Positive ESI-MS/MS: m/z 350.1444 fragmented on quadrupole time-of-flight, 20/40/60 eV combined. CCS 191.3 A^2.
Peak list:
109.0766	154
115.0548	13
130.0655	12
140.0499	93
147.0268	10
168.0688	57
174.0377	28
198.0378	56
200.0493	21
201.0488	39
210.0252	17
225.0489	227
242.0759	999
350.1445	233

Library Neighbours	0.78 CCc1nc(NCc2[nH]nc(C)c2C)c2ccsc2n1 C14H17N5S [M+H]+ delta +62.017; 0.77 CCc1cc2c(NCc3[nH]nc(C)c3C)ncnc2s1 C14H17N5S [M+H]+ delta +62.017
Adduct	[M+H]+
Formula	C19H19N5S
Groups	benzene ring, thiophene, pyrazole, pyrimidine
Smiles	Cc1nc(NC(C)c2ccnn2C)c2cc(-c3ccccc3)sc2n1
